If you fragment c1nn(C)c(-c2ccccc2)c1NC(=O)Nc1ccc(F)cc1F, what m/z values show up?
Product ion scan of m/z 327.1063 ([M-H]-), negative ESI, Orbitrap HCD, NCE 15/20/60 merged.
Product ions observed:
mz:128.0311 I:100 ann:C6H4F2N- / mz:88.0187 I:19 ann:C6H2N- / mz:108.0250 I:16 ann:C6H3FN-
